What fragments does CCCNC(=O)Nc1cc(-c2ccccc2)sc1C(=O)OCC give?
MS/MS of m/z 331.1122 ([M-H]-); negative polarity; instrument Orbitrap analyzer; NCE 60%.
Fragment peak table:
mz: 174.037; 133.011; 173.030; 160.022
relative abundance: 100; 55; 42; 16
label: C10H8NS-; -; C10H7NS-; -
